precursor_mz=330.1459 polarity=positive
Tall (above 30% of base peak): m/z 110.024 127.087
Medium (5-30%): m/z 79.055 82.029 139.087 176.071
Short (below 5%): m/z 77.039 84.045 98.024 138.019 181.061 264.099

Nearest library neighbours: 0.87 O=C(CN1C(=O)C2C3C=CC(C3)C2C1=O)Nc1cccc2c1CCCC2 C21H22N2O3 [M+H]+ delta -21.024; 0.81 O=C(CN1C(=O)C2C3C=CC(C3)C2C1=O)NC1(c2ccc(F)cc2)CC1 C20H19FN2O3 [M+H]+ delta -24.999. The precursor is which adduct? [M+H]+. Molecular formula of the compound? C17H19N3O4. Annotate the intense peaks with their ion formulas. 264.099 C12H14N3O4+, 176.071 C10H10NO2+, 139.087 C7H11N2O+, 127.087 C6H11N2O+, 110.024 C5H4NO2+, 82.029 C4H4NO+, 79.055 C6H7+. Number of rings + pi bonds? 10. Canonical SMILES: C12C(=O)N(CC(=O)N(C)Cc3cc(C)on3)C(=O)C1C1C=CC2C1. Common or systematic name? 2-{3,5-dioxo-4-azatricyclo[5.2.1.0,2,6]dec-8-en-4-yl}-N-methyl-N-[(5-methyl-1,2-oxazol-3-yl)methyl]acetamide. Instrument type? Bruker timsTOF Pro 2. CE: 40 eV.
